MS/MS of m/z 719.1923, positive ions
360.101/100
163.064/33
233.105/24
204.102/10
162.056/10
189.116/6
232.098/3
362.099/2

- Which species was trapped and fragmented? [2M+H]+
- Which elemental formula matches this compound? C19H18ClNO4
- Proposed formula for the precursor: C38H37Cl2N2O8+
- Record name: 2-oxo-1,2,3,4-tetrahydroquinolin-6-yl 2-(4-chlorophenoxy)-2-methylpropanoate
- Annotated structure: CC(C)(Oc1ccc(Cl)cc1)C(=O)Oc1ccc2c(c1)CCC(=O)N2
- MS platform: Bruker timsTOF Pro 2
- CE: stepped 20/40/60 eV
- Collision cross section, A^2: 288.7
